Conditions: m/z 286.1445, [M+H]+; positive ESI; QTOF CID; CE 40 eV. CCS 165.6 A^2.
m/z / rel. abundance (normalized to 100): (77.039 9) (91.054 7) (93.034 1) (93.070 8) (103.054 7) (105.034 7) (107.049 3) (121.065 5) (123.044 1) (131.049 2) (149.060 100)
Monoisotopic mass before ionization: 285.1365
Precursor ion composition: C17H20NO3+
Identify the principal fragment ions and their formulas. 149.060 C9H9O2+, 93.070 C7H9+, 77.039 C6H5+
Q: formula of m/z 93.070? C7H9+
Which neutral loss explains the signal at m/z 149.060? C8H11NO
Diagnostic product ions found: 91.054 = benzyl/tropylium, 77.039 = phenyl
Elemental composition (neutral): C17H19NO3
Total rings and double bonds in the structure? 9
Detected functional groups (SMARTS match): alcohol; secondary amine; benzene ring
Annotation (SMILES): OCc1ccccc1CNCc1cccc2c1OCCO2
Name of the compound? [2-({[(2,3-dihydro-1,4-benzodioxin-5-yl)methyl]amino}methyl)phenyl]methanol
